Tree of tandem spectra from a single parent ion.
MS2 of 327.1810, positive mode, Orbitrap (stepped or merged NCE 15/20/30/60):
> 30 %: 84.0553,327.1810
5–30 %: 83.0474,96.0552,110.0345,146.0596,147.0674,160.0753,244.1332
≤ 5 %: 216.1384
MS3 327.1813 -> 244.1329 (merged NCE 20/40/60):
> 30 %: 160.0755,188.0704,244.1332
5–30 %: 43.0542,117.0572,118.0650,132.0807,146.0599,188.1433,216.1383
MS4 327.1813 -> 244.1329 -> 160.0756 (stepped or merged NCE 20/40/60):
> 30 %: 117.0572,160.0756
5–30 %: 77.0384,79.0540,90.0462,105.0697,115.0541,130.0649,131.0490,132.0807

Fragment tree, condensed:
C18H23N4O2+ -(C3H5N3)-> C15H18NO2+ -(C5H8O)-> C10H10NO+
ADDUCT: [M+H]+
FORMULA: C18H22N4O2
SMILES: CC(C)CCn1ccc2c(OCC(=O)Nc3ncc[nH]3)cccc21
